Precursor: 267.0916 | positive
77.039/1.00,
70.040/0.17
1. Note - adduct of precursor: [M+H]+
2. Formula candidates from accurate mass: C11H14N4O2S (+2.2 ppm), C10H19ClN2O2S (-4.7 ppm), C8H12F2N4O4 (+6.2 ppm), C18H15Cl (-7.2 ppm), C12H15N2O3P (+8.6 ppm); 24 CHNOPSFCl formulas within 10 ppm
3. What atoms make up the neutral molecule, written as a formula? C11H14N4O2S
4. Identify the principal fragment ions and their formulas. 77.039 C6H5+, 70.040 C2H4N3+
5. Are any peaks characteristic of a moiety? 77.039 = phenyl
6. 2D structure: CC(Cn1cncn1)NS(=O)(=O)c1ccccc1
7. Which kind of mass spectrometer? Bruker timsTOF Pro 2
8. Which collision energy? 60 eV
9. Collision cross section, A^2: 155.8
